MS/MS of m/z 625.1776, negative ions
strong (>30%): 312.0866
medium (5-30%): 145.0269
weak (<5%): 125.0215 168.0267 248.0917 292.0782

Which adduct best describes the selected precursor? [2M-H]-
Top-ranked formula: C15H14F3NO3
Which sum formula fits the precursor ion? C30H27F6N2O6-
Fragment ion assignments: 145.0269 C7H4F3-
Degree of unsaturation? 8
Enter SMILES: O=C(O)C1CC2CCC1N2C(=O)c1ccc(C(F)F)cc1F
Which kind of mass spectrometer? Bruker timsTOF Pro 2
Energy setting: stepped 20/40/60 eV
CCS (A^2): 227.6
